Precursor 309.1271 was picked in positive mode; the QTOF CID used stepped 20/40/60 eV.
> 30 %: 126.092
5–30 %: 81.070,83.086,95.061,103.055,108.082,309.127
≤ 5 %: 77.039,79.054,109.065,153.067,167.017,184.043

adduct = [M+H]+
neutral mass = 308.1195
formula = C15H20N2O3S
fragments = 184.043 C8H10NO2S+, 126.092 C7H12NO+, 109.065 C7H9O+, 108.082 C7H10N+, 103.055 C8H7+, 95.061 C5H7N2+, 83.086 C6H11+, 81.070 C6H9+
diagnostic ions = 77.039 = phenyl
smiles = NC(=O)C1CCC(NC2CS(=O)(=O)c3ccccc32)CC1
